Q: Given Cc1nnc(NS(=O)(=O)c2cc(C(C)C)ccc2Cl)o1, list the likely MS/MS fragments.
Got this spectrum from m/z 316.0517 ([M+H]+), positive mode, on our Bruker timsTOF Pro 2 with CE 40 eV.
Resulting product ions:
strong (>30%): 91.055 [C7H7+] 115.055 [C9H7+] 117.070 [C9H9+] 125.016 [C7H6Cl+]
medium (5-30%): 153.047 [C9H10Cl+] 181.053
weak (<5%): 103.054 [C8H7+] 138.024
